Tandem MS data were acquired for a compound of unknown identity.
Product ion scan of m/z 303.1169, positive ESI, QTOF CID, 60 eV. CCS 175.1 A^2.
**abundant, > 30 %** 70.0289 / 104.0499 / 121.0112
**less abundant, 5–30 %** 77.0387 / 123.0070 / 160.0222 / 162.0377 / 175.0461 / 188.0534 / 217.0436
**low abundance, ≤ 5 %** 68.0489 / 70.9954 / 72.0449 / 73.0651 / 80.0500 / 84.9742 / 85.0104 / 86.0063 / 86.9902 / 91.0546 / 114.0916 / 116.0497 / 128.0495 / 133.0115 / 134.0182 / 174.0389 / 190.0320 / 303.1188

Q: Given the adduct [M+H]+, what is the neutral mass? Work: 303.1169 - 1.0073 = 302.1096 Da.
With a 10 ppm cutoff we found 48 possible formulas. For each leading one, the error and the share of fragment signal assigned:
C13H19FN2O3S -1.4 ppm, 86%
C16H18N2O2S +2.4 ppm, 98%
C11H19ClN6S +5.2 ppm, 74%
C9H15FN8OS +7.5 ppm, 98%
Rather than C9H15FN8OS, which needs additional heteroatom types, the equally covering C16H18N2O2S is selected (+2.4 ppm, RDBE 9).
Explained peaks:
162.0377 C9H8NS+, loss of C7H11NO2
160.0222 C9H6NS+, loss of C7H13NO2
104.0499 C7H6N+, loss of C9H13NO2S
77.0387 C6H5+, loss of C10H14N2O2S; phenyl
70.0289 C3H4NO+, loss of C13H15NOS
Annotated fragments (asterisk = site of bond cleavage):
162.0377 *c1cnc(-c2ccccc2)s1
160.0222 *c1cnc(-c2ccccc2)s1
77.0387 *c1ccccc1
Conclusion: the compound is CCC1CN(C(=O)c2cnc(-c3ccccc3)s2)CCO1, formula C16H18N2O2S.
